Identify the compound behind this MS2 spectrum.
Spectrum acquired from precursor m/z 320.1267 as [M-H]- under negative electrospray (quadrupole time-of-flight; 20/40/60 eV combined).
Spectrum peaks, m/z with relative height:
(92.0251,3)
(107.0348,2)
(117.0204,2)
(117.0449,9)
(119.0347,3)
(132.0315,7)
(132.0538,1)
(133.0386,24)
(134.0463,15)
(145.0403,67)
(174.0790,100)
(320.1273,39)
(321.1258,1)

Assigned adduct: [M-H]-. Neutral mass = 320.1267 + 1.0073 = 321.1340 Da.
Formula: C16H15N7O, +0.5 ppm, RDBE 13 (one of 40 candidates at 10 ppm).
Product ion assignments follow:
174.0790 C8H8N5-, loss of C8H6N2O
145.0403 C8H5N2O-, loss of C8H9N5
134.0463 C5H4N5-, loss of C11H10N2O; deprotonated adenine
132.0315 C5H2N5-, loss of C11H12N2O
117.0449 C7H5N2-, loss of C9H9N5O
Explained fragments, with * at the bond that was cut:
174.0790 *Nc1ncnc2c1ncn2C1CC1
145.0403 *Cc1ccc2[nH]c(=O)[nH]c2c1
134.0463 *Nc1ncnc2c1ncn2*
132.0315 *Nc1ncnc2c1ncn2*
Assigned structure O=c1[nH]c2ccc(CNc3ncnc4c3ncn4C3CC3)cc2[nH]1; molecular formula C16H15N7O.
